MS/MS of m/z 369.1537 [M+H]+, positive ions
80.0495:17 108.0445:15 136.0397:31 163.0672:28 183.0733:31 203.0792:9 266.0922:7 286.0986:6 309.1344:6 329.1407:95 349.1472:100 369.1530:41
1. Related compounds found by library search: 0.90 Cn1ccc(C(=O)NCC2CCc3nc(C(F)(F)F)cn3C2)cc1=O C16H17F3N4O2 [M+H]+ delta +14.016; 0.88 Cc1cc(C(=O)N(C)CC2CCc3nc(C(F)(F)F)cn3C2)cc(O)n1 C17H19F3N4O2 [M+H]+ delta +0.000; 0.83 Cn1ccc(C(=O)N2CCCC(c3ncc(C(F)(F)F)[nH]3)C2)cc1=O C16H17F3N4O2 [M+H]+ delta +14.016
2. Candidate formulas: C17H19F3N4O2 (+1.1 ppm), C13H24F4O7 (+1.7 ppm), C9H23F3N6O4S (+2.9 ppm), C13H25ClF4N2O3 (-7.0 ppm), C11H24ClF3N4O4 (+7.1 ppm); 87 CHNOPSFCl formulas within 10 ppm
3. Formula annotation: C17H19F3N4O2
4. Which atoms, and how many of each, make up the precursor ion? C17H20F3N4O2+
5. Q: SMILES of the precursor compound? CN(CC1CCc2nc(C(F)(F)F)cn2C1)C(=O)c1ccn(C)c(=O)c1
6. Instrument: Bruker timsTOF Pro 2
7. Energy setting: 20/40/60 eV combined
8. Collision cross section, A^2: 173.0
